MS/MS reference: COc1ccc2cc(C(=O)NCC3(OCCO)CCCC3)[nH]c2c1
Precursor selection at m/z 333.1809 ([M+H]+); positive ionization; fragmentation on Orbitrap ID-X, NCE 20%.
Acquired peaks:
- big peaks: 174.0549, 271.1437
